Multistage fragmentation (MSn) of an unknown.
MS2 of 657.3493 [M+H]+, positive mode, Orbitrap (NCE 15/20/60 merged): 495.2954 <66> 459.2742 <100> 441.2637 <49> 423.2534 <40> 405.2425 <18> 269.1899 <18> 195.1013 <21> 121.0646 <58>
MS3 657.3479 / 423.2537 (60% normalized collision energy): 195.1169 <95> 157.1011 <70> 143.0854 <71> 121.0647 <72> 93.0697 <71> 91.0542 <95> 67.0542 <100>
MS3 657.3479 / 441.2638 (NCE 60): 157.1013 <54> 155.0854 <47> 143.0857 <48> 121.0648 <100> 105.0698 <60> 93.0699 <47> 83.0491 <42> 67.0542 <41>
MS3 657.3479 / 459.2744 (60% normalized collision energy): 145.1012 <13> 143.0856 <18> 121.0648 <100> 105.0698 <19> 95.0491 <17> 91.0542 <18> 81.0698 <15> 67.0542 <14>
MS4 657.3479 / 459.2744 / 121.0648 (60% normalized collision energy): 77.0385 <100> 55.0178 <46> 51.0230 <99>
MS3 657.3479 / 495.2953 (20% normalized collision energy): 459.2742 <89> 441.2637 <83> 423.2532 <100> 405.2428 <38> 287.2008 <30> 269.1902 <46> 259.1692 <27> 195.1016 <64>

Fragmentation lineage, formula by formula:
C33H53O13+, minus C6H18O9 gives C27H35O4+
C33H53O13+, minus C6H16O8 gives C27H37O5+
C33H53O13+, minus C6H14O7 gives C27H39O6+, minus C19H30O5 gives C8H9O+
C33H53O13+, minus C6H10O5 gives C27H43O8+
1. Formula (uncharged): C33H52O13
2. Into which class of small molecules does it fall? Steroidal glycosides
3. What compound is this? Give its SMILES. CC(O)(C(=O)C1CC1(CO)COC1OC(CO)C(O)C(O)C1O)C1C(O)CC2C3CC=C4CC(O)CC(O)C4(C)C3C(O)CC21C
